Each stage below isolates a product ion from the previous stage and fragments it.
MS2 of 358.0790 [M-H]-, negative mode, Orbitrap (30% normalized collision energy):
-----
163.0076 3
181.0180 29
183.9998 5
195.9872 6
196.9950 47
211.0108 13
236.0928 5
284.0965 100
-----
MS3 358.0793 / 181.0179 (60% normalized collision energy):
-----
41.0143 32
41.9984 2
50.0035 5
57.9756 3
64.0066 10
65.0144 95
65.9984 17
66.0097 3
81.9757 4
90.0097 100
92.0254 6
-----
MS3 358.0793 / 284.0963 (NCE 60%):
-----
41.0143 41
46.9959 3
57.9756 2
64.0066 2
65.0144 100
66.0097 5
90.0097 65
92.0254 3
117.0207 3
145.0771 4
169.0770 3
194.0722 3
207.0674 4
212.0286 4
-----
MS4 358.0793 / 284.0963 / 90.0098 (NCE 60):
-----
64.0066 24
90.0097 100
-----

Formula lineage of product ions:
C16H16N5OS2-, minus C2H2OS gives C14H14N5S-
1. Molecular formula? C16H17N5OS2
2. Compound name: 2-{[2-amino-5-cyano-6-(methylsulfanyl)-4-pyrimidinyl]sulfanyl}-N-(2,6-dimethylphenyl)acetamide
3. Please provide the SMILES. CSc1nc(N)nc(SCC(=O)Nc2c(C)cccc2C)c1C#N
